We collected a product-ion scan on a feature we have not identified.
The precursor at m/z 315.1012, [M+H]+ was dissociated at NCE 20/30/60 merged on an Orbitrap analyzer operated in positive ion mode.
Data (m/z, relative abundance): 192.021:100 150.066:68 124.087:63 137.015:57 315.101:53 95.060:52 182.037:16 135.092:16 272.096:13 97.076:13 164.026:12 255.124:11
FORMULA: C16H15ClN4O
SMILES: Cc1cc(Cl)cc2cc(C(=O)N3Cc4cnn(C)c4C3)[nH]c12
